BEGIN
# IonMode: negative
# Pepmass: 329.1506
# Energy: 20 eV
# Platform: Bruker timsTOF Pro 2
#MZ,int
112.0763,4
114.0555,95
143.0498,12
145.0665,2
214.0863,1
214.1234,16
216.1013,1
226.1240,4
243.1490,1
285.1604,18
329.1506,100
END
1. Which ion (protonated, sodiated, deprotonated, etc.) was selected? [M-H]-
2. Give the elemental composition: C18H22N2O4
3. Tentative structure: CC(=O)N1CCc2ccccc2C1CC(=O)N(CC(=O)O)C1CC1
